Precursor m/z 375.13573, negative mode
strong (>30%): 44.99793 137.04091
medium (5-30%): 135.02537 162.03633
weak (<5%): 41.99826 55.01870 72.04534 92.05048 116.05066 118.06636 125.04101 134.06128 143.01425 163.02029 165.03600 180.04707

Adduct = [M+HCOO]-
Formula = C18H19FN2O3
Diagnostic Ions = 41.99826 = cyanate
Smiles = O=C(NCC(CO)Cc1cccnc1)C1Cc2cc(F)ccc2O1
Instrument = Orbitrap ID-X
Collision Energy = NCE 60
